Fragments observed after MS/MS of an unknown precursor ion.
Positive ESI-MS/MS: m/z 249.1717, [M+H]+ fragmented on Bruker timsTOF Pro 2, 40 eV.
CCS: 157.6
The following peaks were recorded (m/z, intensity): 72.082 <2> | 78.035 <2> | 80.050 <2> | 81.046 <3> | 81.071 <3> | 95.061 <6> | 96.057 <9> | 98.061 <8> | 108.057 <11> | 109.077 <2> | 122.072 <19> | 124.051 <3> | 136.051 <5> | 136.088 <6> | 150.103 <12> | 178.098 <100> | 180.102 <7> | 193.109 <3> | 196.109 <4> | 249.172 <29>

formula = C13H20N4O
smiles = O=C(c1nnc2n1CCCCCC2)N1CCCC1
